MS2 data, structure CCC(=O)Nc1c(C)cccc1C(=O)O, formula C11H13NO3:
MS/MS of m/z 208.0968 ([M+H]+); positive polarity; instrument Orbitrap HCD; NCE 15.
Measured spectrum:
mz[57.0332]=30 C3H5O+
mz[134.0596]=1000 C8H8NO+
mz[152.0703]=98 C8H10NO2+
mz[190.0860]=89 C11H12NO2+
